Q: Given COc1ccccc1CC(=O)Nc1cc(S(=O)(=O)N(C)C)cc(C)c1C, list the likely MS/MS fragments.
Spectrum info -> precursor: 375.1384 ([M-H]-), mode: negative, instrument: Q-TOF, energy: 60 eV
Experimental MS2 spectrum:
{106.043, 1.00},
{119.074, 0.27},
{145.054, 0.15}
